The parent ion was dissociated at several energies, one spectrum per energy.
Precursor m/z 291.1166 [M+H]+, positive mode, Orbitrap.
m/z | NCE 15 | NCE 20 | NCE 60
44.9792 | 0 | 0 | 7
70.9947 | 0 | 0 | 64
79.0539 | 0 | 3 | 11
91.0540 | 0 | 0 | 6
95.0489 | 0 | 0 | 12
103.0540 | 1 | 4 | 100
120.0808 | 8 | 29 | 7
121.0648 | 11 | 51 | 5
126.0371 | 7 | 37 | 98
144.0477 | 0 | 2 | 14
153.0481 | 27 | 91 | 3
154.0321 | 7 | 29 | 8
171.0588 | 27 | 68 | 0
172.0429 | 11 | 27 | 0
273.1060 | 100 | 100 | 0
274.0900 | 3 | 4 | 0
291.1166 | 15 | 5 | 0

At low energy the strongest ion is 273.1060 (C15H17N2OS+), but at high energy 103.0540 (C8H7+) outgrows it.
1. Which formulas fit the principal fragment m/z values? 273.1060 C15H17N2OS+; 171.0588 C7H11N2OS+; 154.0321 C7H8NOS+; 153.0481 C7H9N2S+; 126.0371 C6H8NS+; 121.0648 C8H9O+; 120.0808 C8H10N+; 103.0540 C8H7+
2. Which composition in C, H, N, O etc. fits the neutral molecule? C15H18N2O2S
3. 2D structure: CCc1nc(CC(=O)NC(CO)c2ccccc2)cs1
